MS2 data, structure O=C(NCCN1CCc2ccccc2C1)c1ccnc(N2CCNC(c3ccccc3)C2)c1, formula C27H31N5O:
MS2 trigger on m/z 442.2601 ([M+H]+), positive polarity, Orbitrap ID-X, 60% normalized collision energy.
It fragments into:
120.068 / 0.04 "C7H8N2+" | 121.076 / 0.04 "C7H9N2+" | 129.070 / 0.03 "C10H9+" | 134.096 / 0.02 "C9H12N+" | 135.092 / 0.07 "C8H11N2+" | 146.096 / 0.10 "C10H12N+" | 160.112 / 0.05 "C11H14N+" | 162.103 / 0.33 "C9H12N3+" | 163.087 / 0.03 "C9H11N2O+" | 164.082 / 0.05 "C8H10N3O+" | 190.098 / 1.00 "C10H12N3O+" | 264.150 / 0.02 "C17H18N3+" | 266.129 / 0.09 "C16H16N3O+" | 292.145 / 0.08 "C18H18N3O+" | 309.172 / 0.06 "C18H21N4O+"
